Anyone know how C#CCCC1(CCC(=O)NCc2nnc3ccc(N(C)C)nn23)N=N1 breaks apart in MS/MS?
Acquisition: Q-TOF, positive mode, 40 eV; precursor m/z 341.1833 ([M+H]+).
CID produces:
77.038	3
91.054	2
93.045	11
105.057	3
121.051	3
164.094	22
176.094	100
193.120	9
